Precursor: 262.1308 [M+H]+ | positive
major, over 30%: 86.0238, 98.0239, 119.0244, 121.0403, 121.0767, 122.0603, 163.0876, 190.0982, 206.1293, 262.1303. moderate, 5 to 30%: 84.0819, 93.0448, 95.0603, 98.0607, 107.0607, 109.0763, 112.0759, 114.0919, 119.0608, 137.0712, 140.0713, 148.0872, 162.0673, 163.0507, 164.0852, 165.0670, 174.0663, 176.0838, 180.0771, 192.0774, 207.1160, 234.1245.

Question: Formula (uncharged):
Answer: C12H15N5O2
Question: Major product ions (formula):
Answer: 122.0603 C7H8NO+, 98.0239 C4H4NO2+, 86.0238 C3H4NO2+
Question: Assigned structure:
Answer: CCC1CN(C(=O)c2ccc3nnnn3c2)CCO1
Question: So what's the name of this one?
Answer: 2-ethyl-4-{[1,2,3,4]tetrazolo[1,5-a]pyridine-6-carbonyl}morpholine
Question: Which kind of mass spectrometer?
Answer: Bruker timsTOF Pro 2
Question: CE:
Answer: 20 eV
